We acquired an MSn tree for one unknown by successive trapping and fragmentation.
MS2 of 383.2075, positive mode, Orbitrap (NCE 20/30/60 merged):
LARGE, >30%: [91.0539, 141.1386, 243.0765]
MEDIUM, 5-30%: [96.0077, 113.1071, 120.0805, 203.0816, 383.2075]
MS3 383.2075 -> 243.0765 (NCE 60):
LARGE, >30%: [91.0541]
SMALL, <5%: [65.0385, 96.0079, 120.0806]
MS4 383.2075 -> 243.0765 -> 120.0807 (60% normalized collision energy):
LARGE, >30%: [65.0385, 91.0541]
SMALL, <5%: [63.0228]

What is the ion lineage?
C21H27N4O3+ -(C8H16N2)-> C13H11N2O3+ -(C5HNO3)-> C8H10N+
What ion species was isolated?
[M+H]+
Molecular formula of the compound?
C21H26N4O3
Candidate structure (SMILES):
C(C(=O)N1CCC(N2CCCC2)C1)n1c(=O)ccn(Cc2ccccc2)c1=O
